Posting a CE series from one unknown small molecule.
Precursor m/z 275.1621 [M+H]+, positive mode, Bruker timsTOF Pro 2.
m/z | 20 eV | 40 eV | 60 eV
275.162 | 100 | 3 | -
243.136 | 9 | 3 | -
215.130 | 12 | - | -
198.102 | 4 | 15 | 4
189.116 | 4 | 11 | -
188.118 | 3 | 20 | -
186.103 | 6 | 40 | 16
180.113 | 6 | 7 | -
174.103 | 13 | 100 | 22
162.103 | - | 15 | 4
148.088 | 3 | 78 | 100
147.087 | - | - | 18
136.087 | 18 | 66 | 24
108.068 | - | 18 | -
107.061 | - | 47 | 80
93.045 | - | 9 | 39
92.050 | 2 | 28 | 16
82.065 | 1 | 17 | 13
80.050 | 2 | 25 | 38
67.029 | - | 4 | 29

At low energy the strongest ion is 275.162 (C13H19N6O+), but at high energy 148.088 (C8H10N3+) outgrows it.
Q: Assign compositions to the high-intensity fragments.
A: 188.118 C11H14N3+; 186.103 C11H12N3+; 174.103 C10H12N3+; 162.103 C9H12N3+; 148.088 C8H10N3+; 136.087 C7H10N3+; 108.068 C6H8N2+; 107.061 C6H7N2+
Q: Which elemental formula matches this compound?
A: C13H18N6O
Q: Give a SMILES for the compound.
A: COC1CN(c2nc(C)cc(C)n2)CC1c1c[nH]nn1
Q: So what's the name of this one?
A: 2-[(3S,4S)-3-methoxy-4-(1H-1,2,3-triazol-4-yl)pyrrolidin-1-yl]-4,6-dimethylpyrimidine
